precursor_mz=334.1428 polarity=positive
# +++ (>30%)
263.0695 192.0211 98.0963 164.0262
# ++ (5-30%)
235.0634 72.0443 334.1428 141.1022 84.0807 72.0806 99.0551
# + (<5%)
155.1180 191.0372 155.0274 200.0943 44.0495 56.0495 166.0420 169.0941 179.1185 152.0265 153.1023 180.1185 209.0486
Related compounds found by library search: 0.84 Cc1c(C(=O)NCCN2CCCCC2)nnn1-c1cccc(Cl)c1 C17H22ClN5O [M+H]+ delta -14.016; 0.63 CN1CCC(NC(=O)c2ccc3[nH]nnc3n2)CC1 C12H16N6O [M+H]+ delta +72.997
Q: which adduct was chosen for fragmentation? [M+H]+
What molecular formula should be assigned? C16H20ClN5O
Which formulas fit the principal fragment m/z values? 263.0695 C12H12ClN4O+; 141.1022 C7H13N2O+; 98.0963 C6H12N+; 84.0807 C5H10N+; 72.0443 C3H6NO+
Proposed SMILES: Cc1c(C(=O)NCCN2CCCC2)nnn1-c1cccc(Cl)c1
Instrument: Orbitrap ID-X
CE: NCE 30
